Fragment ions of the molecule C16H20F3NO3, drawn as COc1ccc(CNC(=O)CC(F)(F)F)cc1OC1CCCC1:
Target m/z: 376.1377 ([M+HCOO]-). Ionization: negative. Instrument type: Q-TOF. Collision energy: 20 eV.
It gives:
HIGH (above 30% of base peak): 330.1331 [C16H19F3NO3-]
MID (5-30%): 178.0506 [C9H8NO3-], 218.1195, 246.1126 [C14H16NO3-]
CCS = 185.9
